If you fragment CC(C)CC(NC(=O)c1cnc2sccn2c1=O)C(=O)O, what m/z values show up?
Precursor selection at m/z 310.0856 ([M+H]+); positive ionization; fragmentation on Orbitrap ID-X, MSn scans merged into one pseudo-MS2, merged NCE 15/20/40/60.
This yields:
strong (>30%): 111.0011 129.0116 178.9910 [C7H3N2O2S+] 197.0015 264.0800 [C12H14N3O2S+]
medium (5-30%): 56.9793 58.9950 310.0856 [C13H16N3O4S+]
